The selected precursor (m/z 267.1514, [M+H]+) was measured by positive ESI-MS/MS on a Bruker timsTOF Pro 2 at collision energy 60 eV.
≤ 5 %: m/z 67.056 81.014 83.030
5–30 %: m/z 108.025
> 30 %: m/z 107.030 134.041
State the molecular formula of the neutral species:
C14H19FN2O2
Identify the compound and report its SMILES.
COCC(C)(CCO)NCc1cc(C#N)ccc1F
What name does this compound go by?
4-fluoro-3-{[(4-hydroxy-1-methoxy-2-methylbutan-2-yl)amino]methyl}benzonitrile
